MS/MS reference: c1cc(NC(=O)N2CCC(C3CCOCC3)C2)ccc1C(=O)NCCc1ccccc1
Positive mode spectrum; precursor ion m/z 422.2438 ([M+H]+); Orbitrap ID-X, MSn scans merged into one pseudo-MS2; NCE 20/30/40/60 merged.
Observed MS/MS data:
+++ (>30%): 90.034,105.070,146.024,156.138,267.113,301.155 | ++ (5-30%): 51.023,63.023,64.018,67.054,79.054,81.033,103.054,136.039,146.035,182.118,422.244 | + (<5%): 77.039,93.070,95.049
